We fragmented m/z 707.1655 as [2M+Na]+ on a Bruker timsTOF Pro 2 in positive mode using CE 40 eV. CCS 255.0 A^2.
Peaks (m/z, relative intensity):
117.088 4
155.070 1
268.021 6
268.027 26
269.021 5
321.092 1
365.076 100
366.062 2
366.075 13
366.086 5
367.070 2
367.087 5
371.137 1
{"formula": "C14H18N2O6S", "smiles": "CNS(=O)(=O)c1cc(C(=O)N(CC(=O)O)C2CC2)ccc1OC"}
